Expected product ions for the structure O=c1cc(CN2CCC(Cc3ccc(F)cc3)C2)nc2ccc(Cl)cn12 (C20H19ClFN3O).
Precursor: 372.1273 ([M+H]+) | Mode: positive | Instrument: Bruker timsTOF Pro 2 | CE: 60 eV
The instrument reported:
Peak m/z, int, annotation
244.0640, 9.4, C13H11ClN3+
195.0328, 4.3, C9H8ClN2O+
193.0168, 32.5, C9H6ClN2O+
177.0216, 4.9, C9H6ClN2+
167.0376, 40.1, C8H8ClN2+
165.0219, 100.0, C8H6ClN2+
153.0221, 4.1, 
149.0766, 27.9, C10H10F+
139.0062, 42.8, 
135.0614, 4.6, C9H8F+
134.0528, 5.9, C9H7F+
132.0682, 6.9, C8H8N2+
131.0608, 11.9, C8H7N2+
111.9952, 32.6, 
109.0452, 49.5, C7H6F+
82.0661, 4.1, C5H8N+
